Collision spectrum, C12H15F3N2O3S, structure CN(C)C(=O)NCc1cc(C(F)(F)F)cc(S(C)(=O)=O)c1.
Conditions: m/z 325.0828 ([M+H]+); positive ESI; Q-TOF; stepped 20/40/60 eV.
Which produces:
<mzs>325.0836 237.0198 158.0344 72.0455 157.0271 138.0286 108.0381 127.0360 89.0395 175.0383 305.0774 146.0349 139.0347 137.0207 132.0192 184.0871</mzs>
<intensities>100 68 55 45 10 8 7 5 5 5 5 4 4 3 2 2</intensities>
<ion>"C12H16F3N2O3S+" "C9H8F3O2S+" "C8H5F3+" "C3H6NO+" "C8H4F3+" "" "" "" "" "C8H9F2S+" "C12H15F2N2O3S+" "C7H5F3+" "C8H5F2+" "" "" ""</ion>
CCS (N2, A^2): 174.8
